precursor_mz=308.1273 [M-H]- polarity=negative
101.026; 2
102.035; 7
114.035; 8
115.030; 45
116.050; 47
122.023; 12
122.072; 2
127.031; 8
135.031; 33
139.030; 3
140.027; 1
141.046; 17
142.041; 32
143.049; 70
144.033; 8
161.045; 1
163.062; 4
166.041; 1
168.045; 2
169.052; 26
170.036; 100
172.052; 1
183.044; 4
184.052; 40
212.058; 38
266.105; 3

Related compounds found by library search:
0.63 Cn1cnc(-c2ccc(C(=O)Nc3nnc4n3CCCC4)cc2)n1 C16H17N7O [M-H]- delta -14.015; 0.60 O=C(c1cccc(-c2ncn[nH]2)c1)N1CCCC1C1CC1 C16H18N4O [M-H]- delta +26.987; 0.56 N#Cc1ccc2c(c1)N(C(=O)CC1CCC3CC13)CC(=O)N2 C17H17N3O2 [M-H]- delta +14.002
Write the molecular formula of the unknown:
C15H15N7O
Determine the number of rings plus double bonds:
12
Predicted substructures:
amide, benzene ring
Best-matching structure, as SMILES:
O=C(Nc1nnc2n1CCCC2)c1cccc(-c2ncn[nH]2)c1
Any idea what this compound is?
3-(1H-1,2,4-triazol-5-yl)-N-{5H,6H,7H,8H-[1,2,4]triazolo[4,3-a]pyridin-3-yl}benzamide
Instrument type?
Bruker timsTOF Pro 2
Which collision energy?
60 eV
Collision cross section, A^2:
178.6
